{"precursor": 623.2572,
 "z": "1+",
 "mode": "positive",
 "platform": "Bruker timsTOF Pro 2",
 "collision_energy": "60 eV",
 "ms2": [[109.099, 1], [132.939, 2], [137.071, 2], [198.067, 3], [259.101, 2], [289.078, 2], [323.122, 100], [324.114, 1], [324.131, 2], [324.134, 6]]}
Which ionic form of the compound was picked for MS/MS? [2M+Na]+. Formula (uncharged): C14H16N6O2. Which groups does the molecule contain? amide; furan; pyrazole. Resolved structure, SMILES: Cc1ccc(-c2nnc(NC(=O)c3c(C)nn(C)c3C)[nH]2)o1.
